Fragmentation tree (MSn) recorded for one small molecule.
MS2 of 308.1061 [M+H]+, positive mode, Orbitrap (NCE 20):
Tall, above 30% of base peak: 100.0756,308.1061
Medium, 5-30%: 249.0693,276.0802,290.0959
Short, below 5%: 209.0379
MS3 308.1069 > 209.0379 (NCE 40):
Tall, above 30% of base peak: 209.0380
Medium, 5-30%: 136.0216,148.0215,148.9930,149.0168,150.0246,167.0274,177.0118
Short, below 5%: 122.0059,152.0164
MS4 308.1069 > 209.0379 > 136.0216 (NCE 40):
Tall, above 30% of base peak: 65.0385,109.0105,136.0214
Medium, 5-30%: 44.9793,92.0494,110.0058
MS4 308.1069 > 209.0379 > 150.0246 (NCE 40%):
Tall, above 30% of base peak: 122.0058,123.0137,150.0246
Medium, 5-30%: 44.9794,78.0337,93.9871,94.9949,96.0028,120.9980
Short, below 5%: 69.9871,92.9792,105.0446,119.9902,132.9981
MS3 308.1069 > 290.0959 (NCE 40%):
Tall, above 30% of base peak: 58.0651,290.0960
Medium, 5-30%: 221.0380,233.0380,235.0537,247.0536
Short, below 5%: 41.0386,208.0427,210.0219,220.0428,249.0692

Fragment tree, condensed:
C14H18N3O3S+ -(C5H9NO)-> C9H9N2O2S+ -(C2H3NO2)-> C7H6NS+
C14H18N3O3S+ -(C5H9NO)-> C9H9N2O2S+ -(C2H3O2)-> C7H6N2S+
C14H18N3O3S+ -(H2O)-> C14H16N3O2S+
Which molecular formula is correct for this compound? C14H17N3O3S. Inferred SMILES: COC(=O)c1cnc(NCCCNC(C)=O)c2ccsc12.
